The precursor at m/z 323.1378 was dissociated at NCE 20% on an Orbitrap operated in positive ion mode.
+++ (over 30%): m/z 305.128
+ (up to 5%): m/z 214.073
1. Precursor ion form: [M+H]+
2. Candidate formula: C19H18N2O3
3. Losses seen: H2O (water) to 305.128
4. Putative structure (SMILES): c12cc(C(O)(Cc3nccn3C)c3ccccc3)ccc1OCO2
